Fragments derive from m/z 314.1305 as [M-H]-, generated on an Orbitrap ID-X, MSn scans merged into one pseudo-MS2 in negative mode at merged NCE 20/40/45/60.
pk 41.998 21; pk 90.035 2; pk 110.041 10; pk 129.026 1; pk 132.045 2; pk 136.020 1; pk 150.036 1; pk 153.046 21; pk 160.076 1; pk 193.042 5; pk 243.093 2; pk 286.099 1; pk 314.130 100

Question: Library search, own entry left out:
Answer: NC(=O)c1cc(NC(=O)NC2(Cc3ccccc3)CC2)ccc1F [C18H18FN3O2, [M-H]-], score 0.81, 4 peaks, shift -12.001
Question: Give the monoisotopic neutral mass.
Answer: 315.1383
Question: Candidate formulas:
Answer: C14H22ClF4N (+0.3 ppm), C17H18FN3O2 (-1.7 ppm), C10H15F2N9O (+3.2 ppm); 20 CHNOPSFCl formulas within 5 ppm
Question: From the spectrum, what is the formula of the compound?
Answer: C17H18FN3O2
Question: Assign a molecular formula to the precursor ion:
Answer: C17H17FN3O2-
Question: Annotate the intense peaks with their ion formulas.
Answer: 193.042 C9H6FN2O2-, 110.041 C6H5FN-, 41.998 CNO-
Question: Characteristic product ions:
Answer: 41.998 = cyanate
Question: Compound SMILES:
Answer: CCN(CC(=O)Nc1ccc(F)c(C(N)=O)c1)c1ccccc1
Question: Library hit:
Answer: 5-{2-[ethyl(phenyl)amino]acetamido}-2-fluorobenzamide
